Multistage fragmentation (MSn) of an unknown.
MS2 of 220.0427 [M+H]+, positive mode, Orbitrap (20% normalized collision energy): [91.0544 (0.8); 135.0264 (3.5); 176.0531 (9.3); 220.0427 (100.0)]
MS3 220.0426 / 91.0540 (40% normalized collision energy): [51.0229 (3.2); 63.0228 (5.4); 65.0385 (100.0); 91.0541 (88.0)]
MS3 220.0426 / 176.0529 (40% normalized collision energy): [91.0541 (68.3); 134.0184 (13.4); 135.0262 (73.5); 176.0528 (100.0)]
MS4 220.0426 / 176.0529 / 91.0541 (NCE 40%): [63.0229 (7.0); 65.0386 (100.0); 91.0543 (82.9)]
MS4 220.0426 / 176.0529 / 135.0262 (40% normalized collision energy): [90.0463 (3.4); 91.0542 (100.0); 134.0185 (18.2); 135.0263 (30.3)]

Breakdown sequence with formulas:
C11H10NO2S+, minus CO2 gives C10H10NS+, minus C2H3N gives C8H7S+
Top-ranked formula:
C11H9NO2S
Molecular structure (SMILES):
c1(C)nc(-c2ccc(C(=O)O)cc2)cs1
